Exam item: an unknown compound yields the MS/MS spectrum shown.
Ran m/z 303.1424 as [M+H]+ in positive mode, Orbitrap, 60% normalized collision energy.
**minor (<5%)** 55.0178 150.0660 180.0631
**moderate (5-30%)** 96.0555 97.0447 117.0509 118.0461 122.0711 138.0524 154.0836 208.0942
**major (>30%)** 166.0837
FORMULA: C13H17F3N4O
SMILES: O=C(C1CCc2nncn2C1)N1CCC(C(F)(F)F)CC1
